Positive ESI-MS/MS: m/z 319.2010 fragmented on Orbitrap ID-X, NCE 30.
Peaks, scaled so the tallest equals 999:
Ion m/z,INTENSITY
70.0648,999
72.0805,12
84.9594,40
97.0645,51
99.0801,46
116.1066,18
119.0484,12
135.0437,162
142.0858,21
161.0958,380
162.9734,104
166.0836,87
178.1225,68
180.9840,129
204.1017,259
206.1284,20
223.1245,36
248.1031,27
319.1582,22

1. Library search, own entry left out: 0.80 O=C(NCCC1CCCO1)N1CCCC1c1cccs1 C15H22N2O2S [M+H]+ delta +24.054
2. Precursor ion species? [M+H]+
3. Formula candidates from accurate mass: C16H28F2N2S (-1.3 ppm), C12H27N6O2P (+1.3 ppm), C18H26N2O3 (-1.9 ppm), C13H26F4N2O2 (+2.1 ppm), C11H26N8OS (-4.1 ppm); 9 CHNOPSFCl formulas within 5 ppm
4. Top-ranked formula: C18H26N2O3
5. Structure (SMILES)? COc1ccc(C2CCCN2C(=O)NCC2CCOCC2)cc1
